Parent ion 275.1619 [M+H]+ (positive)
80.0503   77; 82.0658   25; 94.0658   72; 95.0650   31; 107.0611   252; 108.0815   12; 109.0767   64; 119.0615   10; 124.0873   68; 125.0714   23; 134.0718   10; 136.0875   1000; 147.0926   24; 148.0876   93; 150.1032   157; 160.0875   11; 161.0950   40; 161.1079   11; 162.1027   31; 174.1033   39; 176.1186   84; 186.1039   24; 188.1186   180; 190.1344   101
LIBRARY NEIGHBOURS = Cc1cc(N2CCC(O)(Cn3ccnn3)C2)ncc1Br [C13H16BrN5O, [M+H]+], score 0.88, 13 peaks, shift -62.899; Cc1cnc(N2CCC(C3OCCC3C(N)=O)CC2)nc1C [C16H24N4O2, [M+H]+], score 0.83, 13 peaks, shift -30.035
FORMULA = C13H18N6O
PRECURSOR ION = C13H19N6O+
FRAGMENTS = 190.1344 C11H16N3+, 188.1186 C11H14N3+, 150.1032 C8H12N3+, 136.0875 C7H10N3+, 107.0611 C6H7N2+
SMILES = Cc1cnc(N2CCC(O)(Cn3ccnn3)C2)nc1C
NAME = 1-(4,5-dimethylpyrimidin-2-yl)-3-[(1H-1,2,3-triazol-1-yl)methyl]pyrrolidin-3-ol
INSTRUMENT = Bruker timsTOF Pro 2
COLLISION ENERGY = 40 eV
CCS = 159.6
